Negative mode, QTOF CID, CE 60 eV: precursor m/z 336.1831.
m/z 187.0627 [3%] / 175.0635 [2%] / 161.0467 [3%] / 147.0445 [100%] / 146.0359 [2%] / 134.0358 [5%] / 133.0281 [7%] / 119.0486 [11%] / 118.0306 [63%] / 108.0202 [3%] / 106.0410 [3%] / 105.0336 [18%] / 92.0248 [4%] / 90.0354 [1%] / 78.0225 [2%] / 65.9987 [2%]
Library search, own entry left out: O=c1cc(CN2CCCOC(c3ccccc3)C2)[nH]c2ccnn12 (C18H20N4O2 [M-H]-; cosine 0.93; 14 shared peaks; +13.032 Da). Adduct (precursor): [M-H]-. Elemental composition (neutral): C19H23N5O. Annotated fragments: 187.0627 C9H7N4O-, 147.0445 C7H5N3O-, 134.0358 C6H4N3O-, 133.0281 C6H3N3O-. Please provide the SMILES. CN(Cc1cc(=O)n2nccc2[nH]1)C1CCCN(c2ccccc2)C1.
